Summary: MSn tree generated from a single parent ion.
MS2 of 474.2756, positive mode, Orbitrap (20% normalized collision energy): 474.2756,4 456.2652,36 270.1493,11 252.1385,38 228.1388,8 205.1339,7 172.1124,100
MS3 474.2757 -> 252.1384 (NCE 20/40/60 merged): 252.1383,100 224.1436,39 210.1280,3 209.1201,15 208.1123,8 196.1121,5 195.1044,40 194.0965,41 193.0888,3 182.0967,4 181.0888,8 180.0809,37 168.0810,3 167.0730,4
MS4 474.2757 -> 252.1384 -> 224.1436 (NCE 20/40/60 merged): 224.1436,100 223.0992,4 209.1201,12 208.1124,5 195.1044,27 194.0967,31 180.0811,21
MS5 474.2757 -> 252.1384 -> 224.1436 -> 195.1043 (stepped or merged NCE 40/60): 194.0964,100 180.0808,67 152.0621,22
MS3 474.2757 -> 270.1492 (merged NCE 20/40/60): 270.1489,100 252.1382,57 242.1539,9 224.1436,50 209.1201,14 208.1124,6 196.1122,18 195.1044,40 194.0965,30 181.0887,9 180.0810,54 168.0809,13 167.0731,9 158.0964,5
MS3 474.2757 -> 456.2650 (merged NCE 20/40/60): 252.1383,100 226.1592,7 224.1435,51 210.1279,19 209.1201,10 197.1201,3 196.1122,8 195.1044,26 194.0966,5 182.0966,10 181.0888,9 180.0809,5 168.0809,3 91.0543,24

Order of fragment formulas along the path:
C29H36N3O3+ -(C12H18N2O2)-> C17H18NO+ -(CO)-> C16H18N+ -(C2H5)-> C14H13N+
C29H36N3O3+ -(C12H16N2O)-> C17H20NO2+
C29H36N3O3+ -(H2O)-> C29H34N3O2+
{"adduct": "[M+H]+", "formula": "C29H35N3O3", "smiles": "CCc1cccc2c3c([nH]c12)C(CC)(CC(=O)NCC1CC(=O)N(Cc2ccccc2)C1)OCC3"}
